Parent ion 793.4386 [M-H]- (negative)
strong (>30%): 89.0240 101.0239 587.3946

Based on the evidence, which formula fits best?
C42H66O14
What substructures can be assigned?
carboxylic acid; ester; alcohol; glycoside
Tentative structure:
CC1OC(OC2CCC3(C)C(CCC4(C)C3CC=C3C5CC(C)(C)CCC5(C(=O)OC5OC(CO)C(O)C(O)C5O)CCC34C(=O)O)C2(C)C)C(O)C(O)C1O
In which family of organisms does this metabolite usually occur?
Rubiaceae
Instrument:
Orbitrap ID-X
Which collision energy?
30% (normalized)
